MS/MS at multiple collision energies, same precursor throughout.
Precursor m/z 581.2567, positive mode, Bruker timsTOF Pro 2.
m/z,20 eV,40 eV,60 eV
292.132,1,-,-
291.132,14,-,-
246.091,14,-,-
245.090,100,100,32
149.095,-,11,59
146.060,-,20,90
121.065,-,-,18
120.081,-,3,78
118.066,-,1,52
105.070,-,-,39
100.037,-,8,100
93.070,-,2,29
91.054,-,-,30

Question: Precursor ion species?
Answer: [2M+H]+
Question: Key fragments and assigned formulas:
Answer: 291.132 C13H18F3N2O2+, 149.095 C10H13O+, 146.060 C9H8NO+, 121.065 C8H9O+, 120.081 C8H10N+, 105.070 C8H9+, 100.037 C2H5F3N+, 93.070 C7H9+
Question: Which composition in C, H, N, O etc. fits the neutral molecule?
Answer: C13H17F3N2O2
Question: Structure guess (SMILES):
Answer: CCOCc1ccc(CNC(=O)NCC(F)(F)F)cc1
